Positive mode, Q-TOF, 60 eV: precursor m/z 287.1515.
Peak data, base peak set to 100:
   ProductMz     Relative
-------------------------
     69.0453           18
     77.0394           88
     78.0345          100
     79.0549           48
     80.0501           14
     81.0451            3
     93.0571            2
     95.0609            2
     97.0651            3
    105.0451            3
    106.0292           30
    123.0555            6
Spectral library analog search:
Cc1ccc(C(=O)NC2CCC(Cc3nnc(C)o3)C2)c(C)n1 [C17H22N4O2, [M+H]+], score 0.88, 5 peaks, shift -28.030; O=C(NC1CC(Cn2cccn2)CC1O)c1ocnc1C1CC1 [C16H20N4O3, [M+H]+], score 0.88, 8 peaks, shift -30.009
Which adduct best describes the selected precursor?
[M+H]+
Which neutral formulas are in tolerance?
C12H19FN4O3 (+0.4 ppm), C15H18N4O2 (+4.4 ppm), C7H23ClN8S (-4.4 ppm), C11H23FO7 (+5.0 ppm); 24 CHNOPSFCl formulas within 10 ppm
What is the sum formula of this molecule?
C15H18N4O2
Identified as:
rac-N-[(1R,2R)-2-hydroxy-4-[(1H-pyrazol-1-yl)methyl]cyclopentyl]pyridine-4-carboxamide
Which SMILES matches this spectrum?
O=C(NC1CC(Cn2cccn2)CC1O)c1ccncc1
